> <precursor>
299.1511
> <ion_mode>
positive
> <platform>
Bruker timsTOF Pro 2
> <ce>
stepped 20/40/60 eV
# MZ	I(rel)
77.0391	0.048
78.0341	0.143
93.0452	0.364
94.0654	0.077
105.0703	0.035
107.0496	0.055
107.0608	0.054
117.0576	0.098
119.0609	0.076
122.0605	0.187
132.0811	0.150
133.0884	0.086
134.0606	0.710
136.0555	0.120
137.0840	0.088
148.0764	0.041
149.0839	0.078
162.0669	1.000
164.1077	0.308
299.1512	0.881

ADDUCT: [M+H]+
NEUTRAL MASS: 298.1430
PRECURSOR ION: C16H19N4O2+
FRAGMENTS: 164.1077 C10H14NO+, 162.0669 C8H8N3O+, 134.0606 C8H8NO+, 132.0811 C9H10N+, 122.0605 C7H8NO+
DIAGNOSTIC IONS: 77.0391 = phenyl
FORMULA: C16H18N4O2
RDBE: 10
GROUPS: methoxy, aniline nitrogen, benzene ring, pyridine
SMILES: c1cc(C)cc(NCCn2nc3ccccn3c2=O)c1OC
